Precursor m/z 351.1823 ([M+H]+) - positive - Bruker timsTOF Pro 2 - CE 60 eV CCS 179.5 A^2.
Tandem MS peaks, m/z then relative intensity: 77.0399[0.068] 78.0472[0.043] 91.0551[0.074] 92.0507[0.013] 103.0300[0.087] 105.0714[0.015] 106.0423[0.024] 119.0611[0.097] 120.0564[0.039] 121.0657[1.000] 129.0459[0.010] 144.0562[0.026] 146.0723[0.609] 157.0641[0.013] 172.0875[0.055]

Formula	C20H22N4O2
Smiles	COc1ccc(CCC(=O)N2CCN(c3cc(C#N)ccn3)CC2)cc1
